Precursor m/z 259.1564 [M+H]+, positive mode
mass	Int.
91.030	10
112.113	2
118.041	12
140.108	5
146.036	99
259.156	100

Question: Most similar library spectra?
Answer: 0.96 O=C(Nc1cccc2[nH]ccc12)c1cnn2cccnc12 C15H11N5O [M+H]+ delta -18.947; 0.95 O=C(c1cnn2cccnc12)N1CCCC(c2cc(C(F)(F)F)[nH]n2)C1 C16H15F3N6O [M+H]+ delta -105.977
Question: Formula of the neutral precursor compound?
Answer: C14H18N4O
Question: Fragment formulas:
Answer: 146.036 C7H4N3O+, 140.108 C8H14NO+, 118.041 C6H4N3+
Question: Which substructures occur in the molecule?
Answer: amide, pyrrolidine, pyrazole, pyrimidine
Question: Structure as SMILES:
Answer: CCCC1CCN(C(=O)c2cc3ncccn3n2)C1
Question: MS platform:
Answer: Bruker timsTOF Pro 2
Question: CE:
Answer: stepped 20/40/60 eV
Question: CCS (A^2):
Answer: 158.2
